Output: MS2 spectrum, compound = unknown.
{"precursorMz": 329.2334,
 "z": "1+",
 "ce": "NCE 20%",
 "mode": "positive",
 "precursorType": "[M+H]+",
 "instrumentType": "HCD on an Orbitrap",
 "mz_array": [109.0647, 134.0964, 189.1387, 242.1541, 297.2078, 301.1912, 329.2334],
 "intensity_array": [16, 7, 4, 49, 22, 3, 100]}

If [M+H]+ is correct, the neutral compound is 329.2334 - 1.0073 = 328.2261 Da.
We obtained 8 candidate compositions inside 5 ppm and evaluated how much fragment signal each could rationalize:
C19H28N4O -0.6 ppm, 97%
C9H26F2N10O +0.6 ppm, 74%
C11H30ClFN8 -1.4 ppm, 49%
Fragment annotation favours C19H28N4O, with a -0.6 ppm error and RDBE of 8.
So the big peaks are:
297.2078 C18H25N4+, loss of methanol (CH4O)
109.0647 C7H9O+, loss of C12H20N4
Result: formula C19H28N4O, SMILES c1(N2CCCC(C)(OC)C2)nnc(Cc2ccccc2C)n1CC
